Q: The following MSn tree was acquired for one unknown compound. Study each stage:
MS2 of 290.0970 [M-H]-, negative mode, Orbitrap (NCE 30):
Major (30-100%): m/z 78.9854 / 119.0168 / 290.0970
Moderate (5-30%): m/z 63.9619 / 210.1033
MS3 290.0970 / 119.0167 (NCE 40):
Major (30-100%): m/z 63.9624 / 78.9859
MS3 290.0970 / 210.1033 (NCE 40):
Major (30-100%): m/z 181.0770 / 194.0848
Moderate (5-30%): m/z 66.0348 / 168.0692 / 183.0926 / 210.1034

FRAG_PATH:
C14H16N3O2S-, minus C10H9N3 gives C4H7O2S-
C14H16N3O2S-, minus CH4O2S gives C13H12N3-
Write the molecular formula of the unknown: C14H17N3O2S. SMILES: Cc1ccc2ncnc(NCC3(S(C)(=O)=O)CC3)c2c1.
